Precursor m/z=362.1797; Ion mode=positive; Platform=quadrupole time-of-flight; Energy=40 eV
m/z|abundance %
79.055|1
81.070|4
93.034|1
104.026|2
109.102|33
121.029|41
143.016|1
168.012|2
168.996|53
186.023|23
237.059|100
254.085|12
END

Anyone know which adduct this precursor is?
[M+H]+
Give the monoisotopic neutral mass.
361.1712
Which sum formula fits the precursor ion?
C20H28NO3S+
Dominant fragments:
254.085 C12H16NO3S+, 237.059 C12H13O3S+, 186.023 C7H8NO3S+, 168.996 C7H5O3S+, 109.102 C8H13+, 81.070 C6H9+
The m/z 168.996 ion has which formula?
C7H5O3S+
Lost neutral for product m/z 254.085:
C8H12
Composition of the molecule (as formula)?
C20H27NO3S
How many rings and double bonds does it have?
8
Which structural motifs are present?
amide; benzene ring
Structure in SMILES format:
O=C(NCC1(C2CC2)CCC1)c1ccc(S(=O)(=O)C2CCCC2)cc1
